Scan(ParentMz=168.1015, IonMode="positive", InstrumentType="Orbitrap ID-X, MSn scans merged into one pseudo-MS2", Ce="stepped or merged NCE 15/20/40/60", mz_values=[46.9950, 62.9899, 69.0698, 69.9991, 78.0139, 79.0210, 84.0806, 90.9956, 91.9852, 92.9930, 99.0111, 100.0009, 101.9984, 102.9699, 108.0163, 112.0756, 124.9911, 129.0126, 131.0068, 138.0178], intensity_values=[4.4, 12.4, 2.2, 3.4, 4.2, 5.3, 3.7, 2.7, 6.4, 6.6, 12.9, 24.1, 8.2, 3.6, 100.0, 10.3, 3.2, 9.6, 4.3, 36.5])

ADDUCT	[M+H-H2O]+
NEUTRAL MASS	185.1052
FRAGMENTS	112.0756 C6H10NO+; 84.0806 C5H10N+
DIAGNOSTIC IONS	84.0806 = tetrahydropyridinium (piperidine type)
FORMULA	C9H15NO3
GROUPS	carboxylic acid, amide, piperidine
SMILES	CCC(=O)N1CCCC(C(=O)O)C1
